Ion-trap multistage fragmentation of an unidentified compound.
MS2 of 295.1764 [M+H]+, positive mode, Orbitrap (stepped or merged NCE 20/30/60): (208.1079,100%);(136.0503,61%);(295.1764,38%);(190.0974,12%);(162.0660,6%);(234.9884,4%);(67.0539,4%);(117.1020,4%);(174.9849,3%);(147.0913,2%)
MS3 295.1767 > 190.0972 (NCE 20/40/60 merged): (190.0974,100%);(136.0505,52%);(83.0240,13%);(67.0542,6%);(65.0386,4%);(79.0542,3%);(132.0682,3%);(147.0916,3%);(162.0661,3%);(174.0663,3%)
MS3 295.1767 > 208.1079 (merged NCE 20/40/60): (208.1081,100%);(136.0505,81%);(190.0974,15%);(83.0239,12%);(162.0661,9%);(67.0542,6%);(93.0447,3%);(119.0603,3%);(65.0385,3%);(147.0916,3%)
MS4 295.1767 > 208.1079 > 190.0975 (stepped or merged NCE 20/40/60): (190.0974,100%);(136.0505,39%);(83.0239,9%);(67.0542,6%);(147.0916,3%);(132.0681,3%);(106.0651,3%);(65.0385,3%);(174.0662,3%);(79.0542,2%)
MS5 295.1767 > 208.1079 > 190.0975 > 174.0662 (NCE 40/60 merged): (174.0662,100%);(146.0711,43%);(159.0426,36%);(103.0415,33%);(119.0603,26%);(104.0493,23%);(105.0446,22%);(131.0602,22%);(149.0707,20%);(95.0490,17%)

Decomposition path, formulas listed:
C14H23N4O3+ -(C4H11NO2)-> C10H12N3O+
C14H23N4O3+ -(C4H9NO)-> C10H14N3O2+ -(H2O)-> C10H12N3O+ -(CH4)-> C9H8N3O+
1. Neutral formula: C14H22N4O3
2. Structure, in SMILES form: Cn1nc(C2CCCOC2)cc1NC(=O)N1CCCCO1
